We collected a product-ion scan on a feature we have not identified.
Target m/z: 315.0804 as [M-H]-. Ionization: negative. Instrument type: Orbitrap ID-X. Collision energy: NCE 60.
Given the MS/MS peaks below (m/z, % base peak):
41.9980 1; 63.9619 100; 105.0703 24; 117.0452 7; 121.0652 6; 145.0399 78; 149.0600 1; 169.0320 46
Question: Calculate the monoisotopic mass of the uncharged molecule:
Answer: 316.0882
Question: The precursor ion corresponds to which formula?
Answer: C16H15N2O3S-
Question: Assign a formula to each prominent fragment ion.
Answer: 169.0320 C8H9O2S-; 145.0399 C8H5N2O-; 117.0452 C7H5N2-; 105.0703 C8H9-; 63.9619 O2S-
Question: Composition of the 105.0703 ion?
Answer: C8H9-
Question: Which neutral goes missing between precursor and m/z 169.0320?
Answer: C8H6N2O
Question: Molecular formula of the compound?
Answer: C16H16N2O3S
Question: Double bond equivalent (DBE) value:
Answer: 10
Question: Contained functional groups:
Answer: lactam; aniline nitrogen; sulfonamide; benzene ring
Question: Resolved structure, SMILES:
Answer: c12ccccc1N(S(=O)(=O)c1ccc(C)c(C)c1)CC(=O)N2
